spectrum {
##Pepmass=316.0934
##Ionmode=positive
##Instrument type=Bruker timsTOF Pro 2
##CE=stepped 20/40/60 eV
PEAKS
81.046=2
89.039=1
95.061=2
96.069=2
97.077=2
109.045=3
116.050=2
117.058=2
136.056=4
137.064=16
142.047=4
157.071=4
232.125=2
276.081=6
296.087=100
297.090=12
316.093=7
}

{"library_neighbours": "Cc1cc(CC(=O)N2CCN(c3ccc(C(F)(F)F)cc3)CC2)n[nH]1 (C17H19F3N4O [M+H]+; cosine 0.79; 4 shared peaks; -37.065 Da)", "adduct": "[M+H]+", "neutral_mass": "315.0853", "formula": "C13H15F2N3O2S", "neutral_losses": "FH (hydrogen fluoride) to 296.087", "smiles": "Cc1cnn(C)c1S(=O)(=O)Nc1cccc(C(C)(F)F)c1"}
